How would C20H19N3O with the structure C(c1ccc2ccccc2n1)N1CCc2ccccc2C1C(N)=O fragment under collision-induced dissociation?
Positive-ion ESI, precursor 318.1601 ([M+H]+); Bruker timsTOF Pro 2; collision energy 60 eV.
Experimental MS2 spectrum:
m/z | 142.066 | 115.055 | 130.066 | 116.050 | 140.050 | 144.080 | 132.081 | 103.055 | 128.050 | 117.071 | 89.039 | 91.055 | 256.113
Height | 1000 | 949 | 528 | 311 | 289 | 147 | 143 | 81 | 67 | 46 | 43 | 30 | 20
ion | C10H8N+ | C9H7+ | C9H8N+ | C8H6N+ | C10H6N+ | C10H10N+ | C9H10N+ | C8H7+ | C9H6N+ | C9H9+ | C7H5+ | C7H7+ | C19H14N+
CCS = 173.1
